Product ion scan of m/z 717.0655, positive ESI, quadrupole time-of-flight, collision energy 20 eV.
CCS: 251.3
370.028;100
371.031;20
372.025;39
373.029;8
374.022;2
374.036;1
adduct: [2M+Na]+
neutral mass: 347.0383
formula: C17H14ClNO3S
